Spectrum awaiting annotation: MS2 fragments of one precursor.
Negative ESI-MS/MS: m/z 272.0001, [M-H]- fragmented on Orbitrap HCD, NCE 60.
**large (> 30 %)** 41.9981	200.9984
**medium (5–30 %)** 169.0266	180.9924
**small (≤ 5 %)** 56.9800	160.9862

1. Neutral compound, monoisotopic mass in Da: 273.0071
2. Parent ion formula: C11H5F3NO2S-
3. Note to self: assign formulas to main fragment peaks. 200.9984 C9H4F3S-, 180.9924 C9H3F2S-, 169.0266 C9H4F3-, 160.9862 C9H2FS-, 41.9981 CNO-
4. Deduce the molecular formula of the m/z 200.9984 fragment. C9H4F3S-
5. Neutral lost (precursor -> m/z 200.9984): C2HNO2
6. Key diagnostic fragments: 41.9981 = cyanate
7. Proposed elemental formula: C11H6F3NO2S
8. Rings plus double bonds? 8
9. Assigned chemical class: Trifluoromethylbenzenes
10. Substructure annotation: imide; thioether; benzene ring; trifluoromethyl
11. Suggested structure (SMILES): O=C1NC(=O)C(=Cc2cccc(C(F)(F)F)c2)S1
12. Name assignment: TCS-PIM-1-4a
